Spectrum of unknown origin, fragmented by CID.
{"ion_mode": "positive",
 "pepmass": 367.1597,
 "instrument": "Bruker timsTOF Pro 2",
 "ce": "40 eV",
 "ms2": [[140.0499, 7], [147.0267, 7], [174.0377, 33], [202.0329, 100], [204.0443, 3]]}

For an [M+H]+ ion, the uncharged species has mass 367.1597 - 1.0073 = 366.1524 Da.
My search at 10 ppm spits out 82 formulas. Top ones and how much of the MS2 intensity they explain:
C20H22N4OS +2.7 ppm, 100%
C12H18N10O4 +3.2 ppm, 98%
C16H22N4O6 -4.1 ppm, 98%
C20H22N4OS explains the most fragment signal, so it is taken as the formula (+2.7 ppm, 12 rings plus double bonds).
How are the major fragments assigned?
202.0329 C11H8NOS+, loss of C9H15N3
174.0377 C10H8NS+, loss of C10H15N3O
Substructure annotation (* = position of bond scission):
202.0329 *C(=O)c1ccc(-c2ccsc2)nc1C
174.0377 *c1ccc(-c2ccsc2)nc1C
Our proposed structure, Cc1nc(-c2ccsc2)ccc1C(=O)N1CCC(Cn2cccn2)CC1, matches the formula C20H22N4OS.
